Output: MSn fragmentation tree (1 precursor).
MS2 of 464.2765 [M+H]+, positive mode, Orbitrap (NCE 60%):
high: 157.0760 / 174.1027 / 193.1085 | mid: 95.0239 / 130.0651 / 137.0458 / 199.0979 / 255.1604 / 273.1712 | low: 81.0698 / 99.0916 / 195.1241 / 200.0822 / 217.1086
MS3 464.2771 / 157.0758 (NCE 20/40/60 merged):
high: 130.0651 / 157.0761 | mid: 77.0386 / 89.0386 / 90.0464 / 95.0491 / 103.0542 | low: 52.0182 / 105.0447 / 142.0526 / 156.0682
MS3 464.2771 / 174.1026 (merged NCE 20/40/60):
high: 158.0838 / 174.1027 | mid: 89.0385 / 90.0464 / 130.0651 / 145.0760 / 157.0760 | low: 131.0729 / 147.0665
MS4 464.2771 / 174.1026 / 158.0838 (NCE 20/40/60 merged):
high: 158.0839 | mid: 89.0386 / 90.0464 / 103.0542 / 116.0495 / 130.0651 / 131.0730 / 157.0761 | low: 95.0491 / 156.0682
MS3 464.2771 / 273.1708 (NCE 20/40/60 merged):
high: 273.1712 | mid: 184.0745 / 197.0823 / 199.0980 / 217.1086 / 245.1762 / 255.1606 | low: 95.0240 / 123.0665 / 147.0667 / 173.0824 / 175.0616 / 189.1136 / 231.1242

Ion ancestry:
C25H34N7O2+, minus C15H25N5O2 gives C10H9N2+
C25H34N7O2+, minus C15H22N4O2 gives C10H12N3+, minus H2N gives C10H10N2+
C25H34N7O2+, minus C10H13N3O gives C15H21N4O+
1. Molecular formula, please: C25H33N7O2
2. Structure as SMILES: CCCCNc1ncc(C(=O)NCc2ccc(-n3ccnc3)cc2)c(NC2CCC(O)CC2)n1
